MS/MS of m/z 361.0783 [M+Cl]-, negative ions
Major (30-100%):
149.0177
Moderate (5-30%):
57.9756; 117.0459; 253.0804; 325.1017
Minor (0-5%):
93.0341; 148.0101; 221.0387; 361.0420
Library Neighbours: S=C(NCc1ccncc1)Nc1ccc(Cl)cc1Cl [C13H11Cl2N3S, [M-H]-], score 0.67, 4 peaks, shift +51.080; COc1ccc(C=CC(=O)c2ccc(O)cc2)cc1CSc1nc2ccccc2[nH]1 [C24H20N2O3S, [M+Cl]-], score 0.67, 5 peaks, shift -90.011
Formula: C18H18N2O2S
Smiles: O=C(O)CCn1c(SCCc2ccccc2)nc2ccccc21
Name: 3-(2-[(2-Phenylethyl)thio]-1H-benzimidazol-1-yl)propanoic acid
Instrument: Orbitrap ID-X, MSn scans merged into one pseudo-MS2
Collision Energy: merged NCE 15/20/40/60
